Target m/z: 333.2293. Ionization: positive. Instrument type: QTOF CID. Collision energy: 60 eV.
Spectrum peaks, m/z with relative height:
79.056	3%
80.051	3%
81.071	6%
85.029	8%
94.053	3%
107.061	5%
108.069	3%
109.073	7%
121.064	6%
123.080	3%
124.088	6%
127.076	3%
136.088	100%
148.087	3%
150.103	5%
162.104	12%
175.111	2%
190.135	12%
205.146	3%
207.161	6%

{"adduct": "[M+H]+", "formula": "C18H28N4O2", "groups": "amide; aniline nitrogen; piperidine; pyrimidine", "name": "N-[1-(6-ethylpyrimidin-4-yl)piperidin-4-yl]-3-(oxolan-2-yl)propanamide", "smiles": "CCc1cc(N2CCC(NC(=O)CCC3CCCO3)CC2)ncn1"}
